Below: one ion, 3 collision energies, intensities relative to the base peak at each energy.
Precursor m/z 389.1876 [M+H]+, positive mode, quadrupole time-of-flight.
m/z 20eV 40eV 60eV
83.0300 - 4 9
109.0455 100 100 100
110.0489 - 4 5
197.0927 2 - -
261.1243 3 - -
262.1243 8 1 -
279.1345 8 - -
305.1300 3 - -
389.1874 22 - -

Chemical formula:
C21H25FN2O4
Predicted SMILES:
O=C(c1coc(C2CCOCC2)n1)N(Cc1ccc(F)cc1)C1CCOCC1
